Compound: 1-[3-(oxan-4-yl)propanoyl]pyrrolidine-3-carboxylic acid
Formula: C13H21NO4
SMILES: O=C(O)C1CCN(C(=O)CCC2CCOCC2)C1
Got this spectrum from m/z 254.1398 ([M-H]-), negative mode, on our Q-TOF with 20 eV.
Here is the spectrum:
mz_values: [95.087,114.056,156.104,180.140,210.151,254.140]
intensity_values: [2,61,12,4,38,100]
assignment: ["C7H11-","C5H8NO2-","C8H14NO2-","C11H18NO-","C12H20NO2-","C13H20NO4-"]
CCS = 162.8
